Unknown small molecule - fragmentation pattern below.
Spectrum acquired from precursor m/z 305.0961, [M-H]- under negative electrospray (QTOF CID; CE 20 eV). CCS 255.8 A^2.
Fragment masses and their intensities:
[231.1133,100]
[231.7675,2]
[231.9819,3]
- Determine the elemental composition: C15H18N2O3S
- Functional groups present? carboxylic acid, thioether, benzene ring, pyrimidine
- Translate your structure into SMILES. CC(C)CCn1c(SCC(=O)O)nc2ccccc2c1=O
